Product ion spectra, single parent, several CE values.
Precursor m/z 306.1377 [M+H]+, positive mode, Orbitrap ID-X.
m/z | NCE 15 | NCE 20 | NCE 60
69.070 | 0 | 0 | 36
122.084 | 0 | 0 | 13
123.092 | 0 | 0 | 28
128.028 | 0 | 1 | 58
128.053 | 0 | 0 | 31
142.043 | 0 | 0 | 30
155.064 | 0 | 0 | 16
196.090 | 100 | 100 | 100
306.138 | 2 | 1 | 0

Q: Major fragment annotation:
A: 196.090 C9H14N3S+; 155.064 C7H11N2S+; 142.043 C5H8N3S+; 128.028 C4H6N3S+; 123.092 C7H11N2+; 122.084 C7H10N2+; 69.070 C5H9+
Q: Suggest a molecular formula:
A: C14H19N5OS
Q: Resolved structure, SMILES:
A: Cc1ccc(OCC2CCN(c3nc(C)ns3)CC2)nn1
